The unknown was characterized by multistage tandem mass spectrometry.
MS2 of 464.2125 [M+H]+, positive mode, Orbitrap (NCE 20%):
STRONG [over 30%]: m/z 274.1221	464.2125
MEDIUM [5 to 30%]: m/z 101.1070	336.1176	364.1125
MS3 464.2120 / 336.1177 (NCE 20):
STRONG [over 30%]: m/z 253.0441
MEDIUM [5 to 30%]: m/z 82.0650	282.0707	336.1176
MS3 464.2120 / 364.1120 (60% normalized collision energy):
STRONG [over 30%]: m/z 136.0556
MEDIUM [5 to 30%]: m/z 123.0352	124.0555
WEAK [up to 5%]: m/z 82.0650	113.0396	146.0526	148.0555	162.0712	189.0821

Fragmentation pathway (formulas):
C22H31FN5O3S+, minus C6H12N2O gives C16H19FN3O2S+
{"formula": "C22H30FN5O3S", "smiles": "Cc1nn(-c2ccc(F)cc2)c(C)c1S(=O)(=O)N1CCC(C(=O)N2CCN(C)CC2)CC1", "name": "1-(1-{[1-(4-FLUOROPHENYL)-3,5-DIMETHYL-1H-PYRAZOL-4-YL]SULFONYL}PIPERIDINE-4-CARBONYL)-4-METHYLPIPERAZINE"}
